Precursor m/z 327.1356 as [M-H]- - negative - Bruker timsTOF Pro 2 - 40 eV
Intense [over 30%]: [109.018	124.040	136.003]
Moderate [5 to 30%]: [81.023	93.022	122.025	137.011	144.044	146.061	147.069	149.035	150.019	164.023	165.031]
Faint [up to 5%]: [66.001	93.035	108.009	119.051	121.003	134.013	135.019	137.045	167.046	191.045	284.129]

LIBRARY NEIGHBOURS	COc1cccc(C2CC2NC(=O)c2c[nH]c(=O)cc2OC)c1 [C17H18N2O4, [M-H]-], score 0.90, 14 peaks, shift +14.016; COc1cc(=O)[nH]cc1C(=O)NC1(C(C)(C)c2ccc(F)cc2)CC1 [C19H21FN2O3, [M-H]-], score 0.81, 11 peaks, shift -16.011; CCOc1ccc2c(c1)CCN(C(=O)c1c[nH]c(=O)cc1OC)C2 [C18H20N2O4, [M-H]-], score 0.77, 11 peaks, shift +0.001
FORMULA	C18H20N2O4
FRAGMENTS	136.003 C6H2NO3-, 124.040 C6H6NO2-, 109.018 C5H3NO2-
SMILES	CCOc1ccc(C2CC2NC(=O)c2c[nH]c(=O)cc2OC)cc1
